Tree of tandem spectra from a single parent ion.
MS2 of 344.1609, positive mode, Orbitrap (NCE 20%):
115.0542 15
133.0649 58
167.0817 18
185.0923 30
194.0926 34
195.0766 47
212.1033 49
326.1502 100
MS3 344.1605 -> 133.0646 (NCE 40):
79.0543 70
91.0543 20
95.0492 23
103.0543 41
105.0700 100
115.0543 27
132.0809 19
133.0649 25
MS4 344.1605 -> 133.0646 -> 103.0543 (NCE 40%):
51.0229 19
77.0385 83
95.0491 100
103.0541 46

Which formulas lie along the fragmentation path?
C18H22N3O4+ -(C9H13N3O3)-> C9H9O+ -(CH2O)-> C8H7+
- So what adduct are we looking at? [M+H]+
- Chemical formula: C18H21N3O4
- Assigned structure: C1CCCC12NC(=O)N(CC(=O)NC1c3ccccc3CC1O)C2=O
